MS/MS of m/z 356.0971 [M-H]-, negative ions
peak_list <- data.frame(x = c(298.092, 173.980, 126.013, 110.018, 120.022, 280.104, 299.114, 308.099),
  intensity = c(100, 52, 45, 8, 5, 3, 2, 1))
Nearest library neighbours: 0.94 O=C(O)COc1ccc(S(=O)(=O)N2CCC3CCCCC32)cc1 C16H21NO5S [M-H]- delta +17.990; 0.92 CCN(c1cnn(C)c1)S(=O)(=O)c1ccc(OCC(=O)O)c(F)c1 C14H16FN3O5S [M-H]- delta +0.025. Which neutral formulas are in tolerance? C12H25ClN3O3PS (+0.3 ppm), C16H20FNO5S (-0.7 ppm), C20H12FN5O (+5.0 ppm), C16H23NO4S2 (-6.9 ppm); 96 CHNOPSFCl formulas within 10 ppm. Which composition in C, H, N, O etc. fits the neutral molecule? C16H20FNO5S. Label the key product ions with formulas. 298.092 C14H17FNO3S-, 120.022 C7H4O2-, 110.018 C6H3FO-. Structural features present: carboxylic acid, sulfonamide, benzene ring, piperidine, aryl fluoride. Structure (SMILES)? C1(C2CCCN(S(=O)(=O)c3ccc(OCC(=O)O)c(F)c3)C2)CC1. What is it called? 2-{4-[(3-cyclopropylpiperidin-1-yl)sulfonyl]-2-fluorophenoxy}acetic acid. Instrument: Bruker timsTOF Pro 2. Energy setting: 40 eV. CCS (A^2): 175.7.
